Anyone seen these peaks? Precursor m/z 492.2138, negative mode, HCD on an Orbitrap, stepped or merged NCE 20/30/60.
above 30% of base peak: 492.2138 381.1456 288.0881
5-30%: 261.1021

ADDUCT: [M-H]-
FORMULA: C28H27N7O2
PRECURSOR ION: C28H26N7O2-
FRAGMENTS: 381.1456 C22H17N6O-; 288.0881 C16H10N5O-; 261.1021 C17H13N2O-
GROUPS: amide; tertiary amine; aniline nitrogen; benzene ring; pyridine; pyrimidine
SMILES: N(C(=O)C=CCN(C)C)c1cccc(C(=O)Nc2ccc(Nc3nccc(-c4cccnc4)n3)cc2)c1
NAME: JNK-IN-7
